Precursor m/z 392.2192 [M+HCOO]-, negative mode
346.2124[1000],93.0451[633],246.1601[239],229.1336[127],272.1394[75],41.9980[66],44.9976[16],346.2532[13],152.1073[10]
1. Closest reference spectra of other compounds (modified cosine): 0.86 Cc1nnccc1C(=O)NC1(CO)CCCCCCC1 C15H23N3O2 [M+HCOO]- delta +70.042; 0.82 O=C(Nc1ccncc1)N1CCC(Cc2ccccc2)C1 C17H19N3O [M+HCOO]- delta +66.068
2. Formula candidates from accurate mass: C19H29N3O3 (+0.3 ppm), C17H31F2N3S (+0.9 ppm), C12H29N9OS (-1.7 ppm), C13H30N7O2P (+3.3 ppm); 11 CHNOPSFCl formulas within 5 ppm
3. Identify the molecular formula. C19H29N3O3
4. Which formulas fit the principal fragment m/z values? 346.2124 C19H28N3O3-; 272.1394 C15H18N3O2-; 246.1601 C14H20N3O-; 229.1336 C14H17N2O-; 41.9980 CNO-
5. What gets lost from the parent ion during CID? CH2O2 (formic acid from the adduct) to 346.2124
6. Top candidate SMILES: CC(NC(=O)OC(C)(C)C)C1CCC(C(=O)Nc2ccncc2)CC1
7. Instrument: Orbitrap ID-X
8. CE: stepped or merged NCE 15/20/60
